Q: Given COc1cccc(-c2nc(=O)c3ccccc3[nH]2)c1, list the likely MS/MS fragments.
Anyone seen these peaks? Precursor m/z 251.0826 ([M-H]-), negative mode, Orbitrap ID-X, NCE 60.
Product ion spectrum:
(208.0631,100) [C13H8N2O-], (236.0580,33) [C14H8N2O2-], (180.0683,7), (207.0553,7) [C13H7N2O-], (90.0344,3)
